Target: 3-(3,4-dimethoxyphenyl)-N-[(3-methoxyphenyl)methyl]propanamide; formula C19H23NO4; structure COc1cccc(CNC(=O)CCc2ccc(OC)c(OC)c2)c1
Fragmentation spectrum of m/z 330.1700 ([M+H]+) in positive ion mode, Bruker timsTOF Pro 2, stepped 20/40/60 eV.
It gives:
m/z        RA         Annotation
================================
121.065    100        C8H9O+
151.076    36         C9H11O2+
91.054     24         C7H7+
138.092    10         C8H12NO+
77.039     7          C6H5+
107.049    5          C7H7O+
78.046     5          C6H6+
205.086    4          C12H13O3+
106.041    4          C7H6O+
330.170    3          C19H24NO4+
193.087    3          C11H13O3+
313.144    2          C19H21O4+
CCS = 182.3
